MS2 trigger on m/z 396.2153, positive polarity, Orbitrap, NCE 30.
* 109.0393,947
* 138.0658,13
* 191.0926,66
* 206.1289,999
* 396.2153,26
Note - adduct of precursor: [M+H]+
Neutral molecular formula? C20H25N7O2
Anyone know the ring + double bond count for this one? 12
Please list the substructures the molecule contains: amide, piperidine, imidazole, pyrazole, pyrimidine
Proposed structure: Cc1cc(C)n(-c2cc(OCC3CCN(C(=O)c4cncn4C)CC3)ncn2)n1
